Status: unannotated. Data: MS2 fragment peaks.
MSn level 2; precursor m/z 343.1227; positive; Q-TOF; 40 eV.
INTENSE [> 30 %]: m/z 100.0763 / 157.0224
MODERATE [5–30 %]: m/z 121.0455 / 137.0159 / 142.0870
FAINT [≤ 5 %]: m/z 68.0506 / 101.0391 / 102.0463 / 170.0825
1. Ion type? [M+H]+
2. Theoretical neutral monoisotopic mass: 342.1146
3. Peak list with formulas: 157.0224 C8H7ClF+; 142.0870 C7H12NO2+; 121.0455 C8H6F+; 101.0391 C8H5+; 100.0763 C5H10NO+
4. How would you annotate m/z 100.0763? C5H10NO+
5. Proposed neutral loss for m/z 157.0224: C8H14N2O3
6. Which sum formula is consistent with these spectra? C16H20ClFN2O3
7. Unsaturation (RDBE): 7
8. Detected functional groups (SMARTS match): amide; methoxy; benzene ring; pyrrolidine; aryl fluoride; aryl chloride
9. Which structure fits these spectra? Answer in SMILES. C1(C(=O)NC(C)c2ccc(F)cc2Cl)CC(OC)CN1C(C)=O
10. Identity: (2R,4S)-1-acetyl-N-[(1S)-1-(2-chloro-4-fluorophenyl)ethyl]-4-methoxypyrrolidine-2-carboxamide
